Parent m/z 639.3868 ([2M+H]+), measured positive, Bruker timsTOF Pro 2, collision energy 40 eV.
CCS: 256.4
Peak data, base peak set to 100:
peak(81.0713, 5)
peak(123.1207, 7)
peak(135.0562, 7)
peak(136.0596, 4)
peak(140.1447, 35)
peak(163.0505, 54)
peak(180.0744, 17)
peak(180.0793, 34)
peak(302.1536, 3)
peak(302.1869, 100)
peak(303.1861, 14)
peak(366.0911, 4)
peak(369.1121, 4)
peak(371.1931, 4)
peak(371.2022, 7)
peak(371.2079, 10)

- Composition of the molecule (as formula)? C17H25N3O3
- What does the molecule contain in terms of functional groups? amide; alcohol; pyridine
- Give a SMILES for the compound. CC(O)(CNC(=O)CNC(=O)c1cccnc1)C1CCCCC1
- What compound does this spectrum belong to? N-(2-cyclohexyl-2-hydroxypropyl)-2-[(pyridin-3-yl)formamido]acetamide
